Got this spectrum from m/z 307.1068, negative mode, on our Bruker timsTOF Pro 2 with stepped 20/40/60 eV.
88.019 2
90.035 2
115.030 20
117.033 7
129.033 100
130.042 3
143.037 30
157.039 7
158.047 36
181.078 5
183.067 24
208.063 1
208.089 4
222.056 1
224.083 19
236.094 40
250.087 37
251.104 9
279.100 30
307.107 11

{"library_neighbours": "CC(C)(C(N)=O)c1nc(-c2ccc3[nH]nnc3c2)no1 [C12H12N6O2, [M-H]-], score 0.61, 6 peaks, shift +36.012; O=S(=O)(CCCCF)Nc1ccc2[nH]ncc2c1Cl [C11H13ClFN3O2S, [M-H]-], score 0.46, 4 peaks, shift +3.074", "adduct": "[M-H]-", "formula": "C14H12N8O", "smiles": "[nH]1nnc2c1CCCC2c1nc(-c2ccc3[nH]nnc3c2)no1"}
